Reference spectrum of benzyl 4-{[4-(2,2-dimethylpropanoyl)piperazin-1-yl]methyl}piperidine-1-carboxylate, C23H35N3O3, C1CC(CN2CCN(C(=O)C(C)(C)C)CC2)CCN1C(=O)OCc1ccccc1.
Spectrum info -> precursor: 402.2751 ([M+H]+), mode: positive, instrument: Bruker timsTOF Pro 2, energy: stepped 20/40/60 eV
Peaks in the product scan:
big peaks (> 30 %): 91.0543 [C7H7+],402.2756 [C23H36N3O3+]. mid-size peaks (5–30 %): 96.0810 [C6H10N+],98.0966 [C6H12N+],188.1441 [C13H18N+],266.2232 [C15H28N3O+].
CCS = 195.4
